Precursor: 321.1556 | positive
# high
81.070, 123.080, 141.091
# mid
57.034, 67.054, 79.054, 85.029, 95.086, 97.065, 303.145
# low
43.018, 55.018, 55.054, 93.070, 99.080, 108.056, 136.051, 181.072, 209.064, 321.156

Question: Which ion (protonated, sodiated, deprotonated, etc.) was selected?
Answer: [M+H]+
Question: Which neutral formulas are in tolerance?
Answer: C13H22F2N4OS (+0.3 ppm), C15H20N4O4 (-0.4 ppm), C15H26ClFN2S (-1.9 ppm), C16H21FN4S (+3.8 ppm); 16 CHNOPSFCl formulas within 5 ppm
Question: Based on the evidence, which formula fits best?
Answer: C15H20N4O4
Question: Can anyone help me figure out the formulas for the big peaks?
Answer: 303.145 C15H19N4O3+; 141.091 C8H13O2+; 123.080 C8H11O+; 97.065 C6H9O+; 95.086 C7H11+; 85.029 C4H5O2+; 81.070 C6H9+; 67.054 C5H7+
Question: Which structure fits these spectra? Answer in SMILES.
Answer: Cn1ncc2c(=O)[nH]c(COC(=O)CCC3CCCCO3)nc21
Question: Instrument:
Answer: Orbitrap ID-X
Question: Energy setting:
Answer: stepped or merged NCE 15/20/60
